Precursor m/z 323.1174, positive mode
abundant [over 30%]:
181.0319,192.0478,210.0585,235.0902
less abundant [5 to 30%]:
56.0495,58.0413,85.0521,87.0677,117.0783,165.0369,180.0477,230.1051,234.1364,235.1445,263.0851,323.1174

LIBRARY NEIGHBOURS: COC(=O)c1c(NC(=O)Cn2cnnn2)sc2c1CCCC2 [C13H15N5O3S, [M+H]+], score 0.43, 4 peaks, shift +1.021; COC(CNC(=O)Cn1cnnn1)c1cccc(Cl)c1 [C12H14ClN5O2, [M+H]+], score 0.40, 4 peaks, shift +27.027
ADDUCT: [M+H]+
CANDIDATE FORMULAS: C14H18N4O3S (+0.5 ppm), C11H22ClF3N2OS (+2.4 ppm), C17H14F4N2 (+2.5 ppm), C11H16F2N4O5 (+3.9 ppm); 29 CHNOPSFCl formulas within 5 ppm
FORMULA: C14H18N4O3S
FRAGMENTS: 117.0783 C5H11NO2+, 87.0677 C4H9NO+, 85.0521 C4H7NO+, 58.0413 C3H6O+, 56.0495 C3H6N+
RDBE: 8
SMILES: COCCNC(=O)Cn1nnc2sc3c(c2c1=O)CCCC3
INSTRUMENT: Orbitrap ID-X
COLLISION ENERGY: NCE 20
